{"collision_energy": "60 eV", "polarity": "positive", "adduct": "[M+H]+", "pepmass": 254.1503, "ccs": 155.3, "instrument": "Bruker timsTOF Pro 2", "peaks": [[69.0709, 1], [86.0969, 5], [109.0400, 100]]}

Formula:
C12H19N3O3
Suggested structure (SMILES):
COC(=O)C(NC(=O)c1cc(C)n[nH]1)C(C)(C)C
Identified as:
methyl 3,3-dimethyl-2-[(3-methyl-1H-pyrazol-5-yl)formamido]butanoate
